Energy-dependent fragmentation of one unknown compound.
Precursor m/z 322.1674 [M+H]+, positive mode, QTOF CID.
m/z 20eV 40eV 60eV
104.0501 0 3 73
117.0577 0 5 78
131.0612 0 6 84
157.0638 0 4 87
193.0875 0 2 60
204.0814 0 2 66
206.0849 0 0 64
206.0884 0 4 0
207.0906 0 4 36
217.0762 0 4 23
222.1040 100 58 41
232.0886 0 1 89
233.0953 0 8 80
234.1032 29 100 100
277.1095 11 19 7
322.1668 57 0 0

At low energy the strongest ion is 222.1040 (C14H12N3+), but at high energy 234.1032 (C15H12N3+) outgrows it.
Top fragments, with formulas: 277.1095 C16H13N4O+; 234.1032 C15H12N3+; 232.0886 C15H10N3+; 222.1040 C14H12N3+; 217.0762 C15H9N2+
What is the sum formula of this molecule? C18H19N5O
Which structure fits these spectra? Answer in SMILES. c1(-c2nn(-c3ccccc3)cc2CNC(=O)NCC)ccncc1
